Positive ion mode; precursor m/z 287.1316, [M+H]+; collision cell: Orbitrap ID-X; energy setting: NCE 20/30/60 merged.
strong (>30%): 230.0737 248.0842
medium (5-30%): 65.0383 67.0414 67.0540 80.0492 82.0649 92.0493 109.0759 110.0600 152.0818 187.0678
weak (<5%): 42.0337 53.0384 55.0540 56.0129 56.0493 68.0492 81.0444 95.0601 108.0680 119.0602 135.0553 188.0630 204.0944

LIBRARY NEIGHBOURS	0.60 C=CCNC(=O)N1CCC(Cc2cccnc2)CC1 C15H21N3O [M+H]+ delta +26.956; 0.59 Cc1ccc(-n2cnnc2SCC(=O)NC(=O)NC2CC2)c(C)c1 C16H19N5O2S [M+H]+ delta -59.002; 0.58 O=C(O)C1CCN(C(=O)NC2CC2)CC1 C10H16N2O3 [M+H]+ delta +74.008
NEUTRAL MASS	286.1241
CANDIDATE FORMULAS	C12H16F2N4O2 (+0.7 ppm), C12H24F2OS2 (+2.3 ppm), C11H23FO5S (-2.4 ppm), C15H18N4S (-3.1 ppm), C15H15FN4O (+4.7 ppm); 14 CHNOPSFCl formulas within 5 ppm
FORMULA	C12H16F2N4O2
GROUPS	urea, piperidine
SMILES	O=C(NC1CC1)N1CCC(c2noc(C(F)F)n2)CC1
